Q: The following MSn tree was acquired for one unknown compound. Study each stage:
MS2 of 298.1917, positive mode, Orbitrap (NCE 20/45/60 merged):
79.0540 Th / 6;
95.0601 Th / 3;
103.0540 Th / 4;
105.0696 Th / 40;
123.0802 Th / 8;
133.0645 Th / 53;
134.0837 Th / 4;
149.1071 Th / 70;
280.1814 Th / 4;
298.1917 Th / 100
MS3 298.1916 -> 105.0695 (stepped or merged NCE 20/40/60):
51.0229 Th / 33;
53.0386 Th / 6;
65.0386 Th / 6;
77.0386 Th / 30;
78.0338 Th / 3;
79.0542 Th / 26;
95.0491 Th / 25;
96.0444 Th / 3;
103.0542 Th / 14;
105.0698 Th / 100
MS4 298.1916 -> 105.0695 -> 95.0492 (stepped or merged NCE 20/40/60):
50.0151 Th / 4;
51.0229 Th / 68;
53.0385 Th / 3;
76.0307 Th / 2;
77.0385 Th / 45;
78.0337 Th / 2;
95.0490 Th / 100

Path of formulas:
C18H24N3O+ -(C10H15N3O)-> C8H9+
1. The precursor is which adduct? [M+H]+
2. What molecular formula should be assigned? C18H23N3O
3. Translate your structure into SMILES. c1(C)ccc(C)cc1C(=O)NCC1CCCn2cc(C)nc21
